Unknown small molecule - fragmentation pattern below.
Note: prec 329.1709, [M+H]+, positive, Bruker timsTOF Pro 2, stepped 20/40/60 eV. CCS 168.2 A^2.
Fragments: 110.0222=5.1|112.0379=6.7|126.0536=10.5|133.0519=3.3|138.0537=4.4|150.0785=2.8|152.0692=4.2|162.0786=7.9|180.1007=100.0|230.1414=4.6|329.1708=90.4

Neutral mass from [M+H]+: 329.1709 - 1.0073 = 328.1636 Da.
Q: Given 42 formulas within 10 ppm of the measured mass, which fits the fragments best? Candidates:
C11H20F4N6O +0.5 ppm, 91%
C11H21ClN10 -0.9 ppm, 97%
C14H19F3N6 +3.9 ppm, 100%
C11H20N8O4 +8.8 ppm, 97%
Best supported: C14H19F3N6, mass error +3.9 ppm, RDBE 7.
Here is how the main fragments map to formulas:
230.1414 C12H16N5+, loss of C2H4F3N
180.1007 C8H13F3N+, loss of C6H7N5
162.0786 C7H8N5+, loss of C7H12F3N
152.0692 C6H9F3N+, loss of C8H11N5
138.0537 C5H7F3N+, loss of C9H13N5
133.0519 C6H5N4+, loss of C8H15F3N2
126.0536 C4H7F3N+, loss of C10H13N5
112.0379 C3H5F3N+, loss of C11H15N5
110.0222 C3H3F3N+, loss of C11H17N5
Which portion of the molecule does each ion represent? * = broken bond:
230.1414 *CCC(CC*)CNc1ncnc2c1cnn2C
180.1007 *CC1CCN(CC(F)(F)F)CC1
162.0786 *CNc1ncnc2c1cnn2C
152.0692 *CCN(CC*)CC(F)(F)F
ID: Cn1ncc2c(NCC3CCN(CC(F)(F)F)CC3)ncnc21  FORMULA: C14H19F3N6
Some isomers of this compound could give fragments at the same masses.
